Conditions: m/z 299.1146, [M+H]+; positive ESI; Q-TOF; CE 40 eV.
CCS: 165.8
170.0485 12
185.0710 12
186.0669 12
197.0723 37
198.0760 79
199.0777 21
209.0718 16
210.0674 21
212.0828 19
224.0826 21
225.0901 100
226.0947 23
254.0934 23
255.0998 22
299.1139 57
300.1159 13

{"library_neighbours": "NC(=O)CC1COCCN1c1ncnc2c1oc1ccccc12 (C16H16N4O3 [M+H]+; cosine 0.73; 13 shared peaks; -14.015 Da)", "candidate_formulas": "C15H14N4O3 (+2.5 ppm), C12H18ClF3N2O (+4.5 ppm), C9H15N8O2P (+5.9 ppm); 38 CHNOPSFCl formulas within 10 ppm", "formula": "C15H14N4O3", "fragments": "255.0998 C14H13N3O2+; 254.0934 C14H12N3O2+; 197.0723 C12H9N2O+", "smiles": "C1OCCN(c2ncnc3c2oc2ccccc23)C1C(N)=O"}
